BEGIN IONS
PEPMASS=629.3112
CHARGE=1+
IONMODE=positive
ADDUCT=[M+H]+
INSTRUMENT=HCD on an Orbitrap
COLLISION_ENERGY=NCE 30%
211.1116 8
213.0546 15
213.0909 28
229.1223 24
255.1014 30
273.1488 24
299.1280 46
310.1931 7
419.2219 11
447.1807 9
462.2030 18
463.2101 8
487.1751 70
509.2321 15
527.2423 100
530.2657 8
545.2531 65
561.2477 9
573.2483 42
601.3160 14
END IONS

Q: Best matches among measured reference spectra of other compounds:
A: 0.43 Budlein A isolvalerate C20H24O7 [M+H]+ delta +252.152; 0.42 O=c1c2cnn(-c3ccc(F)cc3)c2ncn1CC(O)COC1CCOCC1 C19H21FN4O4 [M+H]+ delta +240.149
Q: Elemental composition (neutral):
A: C38H44O8
Q: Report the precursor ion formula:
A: C38H45O8+
Q: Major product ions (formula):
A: 573.2483 C34H37O8+, 545.2531 C33H37O7+, 527.2423 C33H35O6+, 487.1751 C29H27O7+, 299.1280 C18H19O4+
Q: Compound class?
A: Organoheterocyclic compounds / Benzopyrans
Q: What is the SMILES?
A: C=C(C)C1CCC2(C)CC1c1c(O)c3c(c(CC=C(C)C)c1O2)OC12C(=CC4CC1C(C)(C)OC2(CC=C(C)C(=O)O)C4=O)C3=O
Q: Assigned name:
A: Gambogellic Acid
Q: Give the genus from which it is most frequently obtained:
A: Garcinia
